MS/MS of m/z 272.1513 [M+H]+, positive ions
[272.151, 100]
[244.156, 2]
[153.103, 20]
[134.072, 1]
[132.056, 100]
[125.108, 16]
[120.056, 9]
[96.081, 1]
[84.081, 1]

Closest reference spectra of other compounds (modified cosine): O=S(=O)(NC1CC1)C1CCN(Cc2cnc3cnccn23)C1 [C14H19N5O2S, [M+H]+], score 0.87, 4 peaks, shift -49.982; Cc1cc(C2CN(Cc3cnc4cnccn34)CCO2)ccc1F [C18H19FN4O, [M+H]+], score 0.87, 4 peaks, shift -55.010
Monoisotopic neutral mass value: 271.1433
Formula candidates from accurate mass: C14H17N5O (+2.6 ppm), C12H22N3O2P (-3.5 ppm), C9H17F4N5 (+7.4 ppm), C9H23FN3O3P (-7.7 ppm), C10H23ClFN3O2 (-8.3 ppm); 14 CHNOPSFCl formulas within 10 ppm
Empirical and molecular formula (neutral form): C14H17N5O
Main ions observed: 153.103 C8H13N2O+, 132.056 C7H6N3+, 125.108 C7H13N2+
What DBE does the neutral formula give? 9
What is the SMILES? C1CN(Cc2cnc3cnccn23)CC(=O)N1C1CC1
Which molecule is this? 1-cyclopropyl-4-({imidazo[1,2-a]pyrazin-3-yl}methyl)piperazin-2-one
Instrument: Bruker timsTOF Pro 2
Energy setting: 20 eV
Collision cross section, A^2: 168.2
